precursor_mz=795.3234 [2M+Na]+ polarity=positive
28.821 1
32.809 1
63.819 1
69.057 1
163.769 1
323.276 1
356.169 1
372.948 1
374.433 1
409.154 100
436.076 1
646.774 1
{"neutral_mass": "386.1664", "formula": "C21H26N2O3S", "smiles": "c1cccc(S(=O)(=O)Cc2cccc(C(=O)NC3CCC(CN)CC3)c2)c1", "instrument": "Bruker timsTOF Pro 2", "collision_energy": "40 eV", "ccs": "287.6"}
